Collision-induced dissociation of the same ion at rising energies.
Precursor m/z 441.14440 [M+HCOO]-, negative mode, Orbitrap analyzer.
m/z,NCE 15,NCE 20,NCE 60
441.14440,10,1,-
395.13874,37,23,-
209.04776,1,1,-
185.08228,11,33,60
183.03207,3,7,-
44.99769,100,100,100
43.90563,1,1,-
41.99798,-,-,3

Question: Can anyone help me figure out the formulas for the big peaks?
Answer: 395.13874 C20H20ClN6O-
Question: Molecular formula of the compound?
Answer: C20H21ClN6O
Question: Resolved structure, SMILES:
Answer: O=C(NCCn1nc(-c2cnccn2)cc1C1CC1)NCc1ccc(Cl)cc1
